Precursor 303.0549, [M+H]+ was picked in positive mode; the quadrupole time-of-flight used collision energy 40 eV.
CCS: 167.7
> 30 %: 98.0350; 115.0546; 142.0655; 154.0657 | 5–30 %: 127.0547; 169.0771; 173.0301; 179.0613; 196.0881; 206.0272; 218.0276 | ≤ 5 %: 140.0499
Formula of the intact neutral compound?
C13H10N4O3S
Structure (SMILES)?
O=c1nc(CN2c3cccc4cccc(c34)S2(=O)=O)[nH][nH]1
